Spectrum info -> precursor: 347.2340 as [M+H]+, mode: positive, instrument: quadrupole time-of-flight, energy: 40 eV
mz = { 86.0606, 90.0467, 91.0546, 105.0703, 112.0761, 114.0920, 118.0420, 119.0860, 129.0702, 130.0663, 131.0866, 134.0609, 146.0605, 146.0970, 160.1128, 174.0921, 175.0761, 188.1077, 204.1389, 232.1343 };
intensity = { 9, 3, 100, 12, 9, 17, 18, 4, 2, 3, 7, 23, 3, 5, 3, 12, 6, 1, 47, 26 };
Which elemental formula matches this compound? C20H30N2O3
Assign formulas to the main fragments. 232.1343 C14H18NO2+; 204.1389 C13H18NO+; 91.0546 C7H7+
Output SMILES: CC1CN(C(=O)c2ccc(CNC3CCOCC3C)cc2)CC(C)O1
